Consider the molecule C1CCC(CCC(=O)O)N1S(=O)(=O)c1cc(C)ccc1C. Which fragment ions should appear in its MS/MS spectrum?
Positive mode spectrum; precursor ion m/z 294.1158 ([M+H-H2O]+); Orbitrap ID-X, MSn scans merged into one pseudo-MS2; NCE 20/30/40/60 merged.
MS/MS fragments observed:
strong (>30%): 79.0540 105.0696 108.0568 123.0802 169.0318
medium (5-30%): 51.0229 67.0541 77.0384 79.0209 95.0489 95.0854 103.0539 107.0490 124.0754 294.1171
